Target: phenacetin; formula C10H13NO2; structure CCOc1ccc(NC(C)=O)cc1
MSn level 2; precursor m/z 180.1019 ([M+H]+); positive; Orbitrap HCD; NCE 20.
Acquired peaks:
[110.060, 160] C6H8NO+,[138.091, 316] C8H12NO+,[152.071, 50] C8H10NO2+,[180.102, 999] C10H14NO2+
